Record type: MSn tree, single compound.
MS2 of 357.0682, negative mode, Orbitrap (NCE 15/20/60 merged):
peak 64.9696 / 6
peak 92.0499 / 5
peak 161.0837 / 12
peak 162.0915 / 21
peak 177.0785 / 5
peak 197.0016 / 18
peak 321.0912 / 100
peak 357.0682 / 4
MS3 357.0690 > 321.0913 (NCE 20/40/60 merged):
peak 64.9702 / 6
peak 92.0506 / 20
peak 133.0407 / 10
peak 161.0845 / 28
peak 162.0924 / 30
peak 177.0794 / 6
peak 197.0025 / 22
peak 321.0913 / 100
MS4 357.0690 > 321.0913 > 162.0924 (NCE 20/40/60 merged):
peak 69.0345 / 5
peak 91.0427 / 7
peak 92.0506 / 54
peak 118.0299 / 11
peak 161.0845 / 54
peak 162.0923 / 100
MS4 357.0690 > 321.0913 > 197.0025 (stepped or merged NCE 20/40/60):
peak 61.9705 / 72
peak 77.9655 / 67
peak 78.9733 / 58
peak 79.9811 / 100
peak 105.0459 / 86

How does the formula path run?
C15H18ClN2O4S- -(ClH)-> C15H17N2O4S- -(C5H5NO3S)-> C10H12NO-
C15H18ClN2O4S- -(ClH)-> C15H17N2O4S- -(C8H12O)-> C7H5N2O3S-
adduct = [M+Cl]-
formula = C15H18N2O4S
smiles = CCCC(=O)Nc1ccc(S(=O)(=O)NCc2ccco2)cc1
